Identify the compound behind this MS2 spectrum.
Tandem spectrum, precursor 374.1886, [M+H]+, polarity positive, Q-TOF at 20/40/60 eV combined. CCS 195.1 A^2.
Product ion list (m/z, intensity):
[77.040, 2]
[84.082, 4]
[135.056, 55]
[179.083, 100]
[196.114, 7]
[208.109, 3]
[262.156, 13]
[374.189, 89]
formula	C20H24FN3O3
smiles	CC1Cc2c(C(=O)N3CCC(Oc4cccc(F)c4)CC3)n[nH]c2C(C)O1
